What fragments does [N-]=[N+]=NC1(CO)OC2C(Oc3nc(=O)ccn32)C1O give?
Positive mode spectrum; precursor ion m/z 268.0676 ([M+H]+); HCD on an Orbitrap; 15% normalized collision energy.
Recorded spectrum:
above 30% of base peak: 84.0443 113.0345 [C4H5N2O2+] 137.0345 [C6H5N2O2+] 155.0452 [C6H7N2O3+] 183.0403 [C7H7N2O4+] | 5-30%: 165.0296 [C7H5N2O3+] 192.0405 210.0512
